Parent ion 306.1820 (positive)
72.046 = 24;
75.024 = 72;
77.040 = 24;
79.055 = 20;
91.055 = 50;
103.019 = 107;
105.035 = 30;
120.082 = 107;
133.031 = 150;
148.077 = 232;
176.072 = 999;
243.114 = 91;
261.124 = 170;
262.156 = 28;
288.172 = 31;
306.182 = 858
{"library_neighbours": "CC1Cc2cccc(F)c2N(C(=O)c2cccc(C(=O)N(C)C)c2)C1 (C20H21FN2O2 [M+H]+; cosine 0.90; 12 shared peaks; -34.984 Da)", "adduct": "[M+H]+", "neutral_mass": "305.1739", "candidate_formulas": "C16H23N3O3 (+2.6 ppm), C14H28NO4P (-2.9 ppm), C14H20FN7 (-5.6 ppm); 15 CHNOPSFCl formulas within 10 ppm", "formula": "C16H23N3O3", "precursor_ion": "C16H24N3O3+", "fragments": "261.124 C14H17N2O3+, 243.114 C14H15N2O2+, 176.072 C10H10NO2+, 148.077 C9H10NO+, 133.031 C8H5O2+, 120.082 C8H10N+, 103.019 C7H3O+, 75.024 C6H3+", "neutral_losses": "C2H7N (dimethylamine or ethylamine) to 261.124", "diagnostic_ions": "105.035 = benzoyl", "groups": "amide; alcohol; tertiary amine; benzene ring; pyrrolidine", "smiles": "CN(C)C(=O)c1cccc(C(=O)N2CC(O)C(N(C)C)C2)c1", "instrument": "Bruker timsTOF Pro 2", "collision_energy": "20/40/60 eV combined", "ccs": "169.0"}
